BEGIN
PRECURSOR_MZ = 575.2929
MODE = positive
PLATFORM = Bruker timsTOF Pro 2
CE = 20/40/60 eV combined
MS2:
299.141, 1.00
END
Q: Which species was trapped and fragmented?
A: [2M+Na]+
Q: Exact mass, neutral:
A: 276.1508
Q: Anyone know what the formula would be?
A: C12H24N2O3S
Q: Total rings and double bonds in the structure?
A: 2
